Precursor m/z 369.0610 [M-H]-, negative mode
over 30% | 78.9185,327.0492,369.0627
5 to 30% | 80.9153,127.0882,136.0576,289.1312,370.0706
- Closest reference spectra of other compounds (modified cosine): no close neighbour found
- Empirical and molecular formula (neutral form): C16H20BrFN2O2
- Best-matching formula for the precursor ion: C16H19BrFN2O2-
- Which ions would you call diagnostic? 78.9185 = bromide
- Annotation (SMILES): C1CCC(C(=O)NCCc2ccc(F)c(Br)c2)CN1C(C)=O
- Instrument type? Bruker timsTOF Pro 2
- CE: 20 eV
- Collision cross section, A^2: 180.8
